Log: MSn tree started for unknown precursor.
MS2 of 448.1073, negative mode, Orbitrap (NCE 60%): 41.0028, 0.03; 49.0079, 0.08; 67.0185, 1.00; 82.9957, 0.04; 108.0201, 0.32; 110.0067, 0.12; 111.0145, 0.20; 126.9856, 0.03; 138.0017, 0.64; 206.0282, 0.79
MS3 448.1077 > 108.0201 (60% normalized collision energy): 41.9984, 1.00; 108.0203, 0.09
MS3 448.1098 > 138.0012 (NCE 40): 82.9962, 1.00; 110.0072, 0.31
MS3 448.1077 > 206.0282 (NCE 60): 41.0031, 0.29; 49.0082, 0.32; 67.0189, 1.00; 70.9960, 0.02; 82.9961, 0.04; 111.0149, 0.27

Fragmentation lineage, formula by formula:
C22H18N5O4S- -(C18H16N2O3S)-> C4H2N3O-
C22H18N5O4S- -(C16H14N4O3)-> C6H4NOS-
C22H18N5O4S- -(C12H10N4O2)-> C10H8NO2S-
Question: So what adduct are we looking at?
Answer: [M-H]-
Question: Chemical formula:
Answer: C22H19N5O4S
Question: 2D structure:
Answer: Cc1cc(NC(=O)c2ccco2)sc1C(=O)NC(C(=O)Nc1cn[nH]c1)c1ccccc1
